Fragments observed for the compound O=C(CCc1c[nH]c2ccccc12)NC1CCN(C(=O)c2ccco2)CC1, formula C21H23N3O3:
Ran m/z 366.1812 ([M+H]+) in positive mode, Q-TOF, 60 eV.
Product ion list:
ms2 = [(77.039,29),(95.014,675),(103.055,64),(124.041,25),(130.066,999)]
